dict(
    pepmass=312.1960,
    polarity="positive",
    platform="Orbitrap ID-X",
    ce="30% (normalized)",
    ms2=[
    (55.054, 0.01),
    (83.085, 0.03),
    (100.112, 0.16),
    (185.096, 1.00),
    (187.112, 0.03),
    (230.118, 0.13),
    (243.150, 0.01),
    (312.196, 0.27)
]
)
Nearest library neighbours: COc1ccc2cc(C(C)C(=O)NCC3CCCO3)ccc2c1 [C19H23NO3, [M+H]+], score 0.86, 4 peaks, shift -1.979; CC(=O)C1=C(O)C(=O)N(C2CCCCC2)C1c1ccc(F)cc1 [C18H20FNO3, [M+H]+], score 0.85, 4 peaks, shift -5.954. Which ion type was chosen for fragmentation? [M+H]+. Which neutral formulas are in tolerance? C11H27FN5O2P (+0.3 ppm), C20H25NO2 (+0.6 ppm), C13H25N7S (-1.6 ppm), C15H26ClN5 (+3.4 ppm); 11 CHNOPSFCl formulas within 5 ppm. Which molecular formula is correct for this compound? C20H25NO2. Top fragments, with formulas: 230.118 C14H16NO2+, 187.112 C13H15O+, 185.096 C13H13O+, 100.112 C6H14N+. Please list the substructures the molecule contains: amide; methoxy; benzene ring. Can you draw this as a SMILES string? COc1ccc2cc(C(C)C(=O)NC3CCCCC3)ccc2c1. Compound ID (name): N-cyclohexyl-2-(6-methoxy-2-naphthyl)propanamide.
